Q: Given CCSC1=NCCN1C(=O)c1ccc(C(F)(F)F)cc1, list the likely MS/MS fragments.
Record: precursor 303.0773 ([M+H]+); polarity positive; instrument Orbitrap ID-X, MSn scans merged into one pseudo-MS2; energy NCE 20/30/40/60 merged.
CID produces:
75.0040; 4%
75.0228; 14% <C6H3+>
95.0291; 3%
113.0396; 13%
123.0352; 15%
125.0196; 9% <C7H3F2+>
143.0301; 4%
145.0258; 86% <C7H4F3+>
163.0363; 5%
173.0209; 100% <C8H4F3O+>
173.0322; 17%
216.0631; 51% <C10H9F3NO+>
303.0774; 50% <C13H14F3N2OS+>
